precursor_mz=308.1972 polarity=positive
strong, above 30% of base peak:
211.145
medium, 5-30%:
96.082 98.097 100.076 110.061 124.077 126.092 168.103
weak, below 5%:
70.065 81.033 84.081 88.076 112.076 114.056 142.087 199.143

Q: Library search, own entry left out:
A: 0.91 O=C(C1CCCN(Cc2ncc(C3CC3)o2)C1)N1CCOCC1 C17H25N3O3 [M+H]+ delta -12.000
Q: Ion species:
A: [M+H]+
Q: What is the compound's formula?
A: C16H25N3O3
Q: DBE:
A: 6
Q: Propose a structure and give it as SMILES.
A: Cc1nc(CN2CCCC(C(=O)N3CCOCC3)C2)oc1C
Q: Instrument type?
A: Bruker timsTOF Pro 2
Q: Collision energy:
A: 40 eV
Q: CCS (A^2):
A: 175.5
